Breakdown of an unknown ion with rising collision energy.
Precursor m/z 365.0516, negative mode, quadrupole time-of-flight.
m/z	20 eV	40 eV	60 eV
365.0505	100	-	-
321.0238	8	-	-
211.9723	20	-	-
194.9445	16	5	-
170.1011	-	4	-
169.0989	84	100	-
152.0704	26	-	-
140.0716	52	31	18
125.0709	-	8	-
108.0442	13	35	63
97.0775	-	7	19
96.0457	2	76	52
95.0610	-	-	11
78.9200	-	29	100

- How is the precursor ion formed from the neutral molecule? [M-H]-
- Annotated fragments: 211.9723 C8H7BrNO-, 194.9445 C8H4BrO-, 169.0989 C8H13N2O2-, 152.0704 C8H10NO2-, 140.0716 C7H10NO2-, 108.0442 C6H6NO-, 97.0775 C5H9N2-, 96.0457 C5H6NO-
- Assigned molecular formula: C16H19BrN2O3
- Predicted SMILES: CC1OC2(CCN(C(=O)Cc3ccc(Br)cc3)CC2)NC1=O
